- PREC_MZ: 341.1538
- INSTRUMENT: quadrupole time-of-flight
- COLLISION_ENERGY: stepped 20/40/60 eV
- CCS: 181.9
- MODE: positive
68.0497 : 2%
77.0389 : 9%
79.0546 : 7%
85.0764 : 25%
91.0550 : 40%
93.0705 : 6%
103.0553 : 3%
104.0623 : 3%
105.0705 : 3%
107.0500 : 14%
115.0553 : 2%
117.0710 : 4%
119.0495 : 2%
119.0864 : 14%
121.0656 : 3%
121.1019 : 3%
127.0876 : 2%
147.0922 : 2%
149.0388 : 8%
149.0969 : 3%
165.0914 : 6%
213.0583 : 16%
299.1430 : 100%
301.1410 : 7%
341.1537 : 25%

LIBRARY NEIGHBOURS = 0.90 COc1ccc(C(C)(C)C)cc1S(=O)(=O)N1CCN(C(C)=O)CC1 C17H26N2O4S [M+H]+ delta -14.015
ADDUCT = [M+H]+
FORMULA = C16H24N2O4S
GROUPS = amide; methoxy; sulfonamide; benzene ring; piperazine
SMILES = COc1ccc(C(C)C)cc1S(=O)(=O)N1CCN(C(C)=O)CC1
